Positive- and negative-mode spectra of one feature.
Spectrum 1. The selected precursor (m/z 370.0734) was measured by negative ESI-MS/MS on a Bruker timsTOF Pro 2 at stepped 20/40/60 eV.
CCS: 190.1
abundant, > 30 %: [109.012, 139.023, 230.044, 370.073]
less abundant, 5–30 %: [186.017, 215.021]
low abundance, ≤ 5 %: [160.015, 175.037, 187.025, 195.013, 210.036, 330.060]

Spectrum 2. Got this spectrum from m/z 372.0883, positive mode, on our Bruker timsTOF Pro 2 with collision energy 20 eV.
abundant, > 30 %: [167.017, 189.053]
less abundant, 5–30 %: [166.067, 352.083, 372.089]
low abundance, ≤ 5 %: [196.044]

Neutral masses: 371.0807 from 370.0734 as [M-H]-, 371.0810 from 372.0883 as [M+H]+.
- MolecularFormula: C17H16F3NO3S
- Annotate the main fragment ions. from the [M-H]- precursor, 186.017 C8H3F3NO-; 139.023 C7H7OS-; 109.012 C6H5S-
- Structure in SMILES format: COc1ccc(CNC(=O)c2cc3c(s2)CCOC3)c(C(F)(F)F)c1
- Library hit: N-{[4-methoxy-2-(trifluoromethyl)phenyl]methyl}-4H,6H,7H-thieno[3,2-c]pyran-2-carboxamide
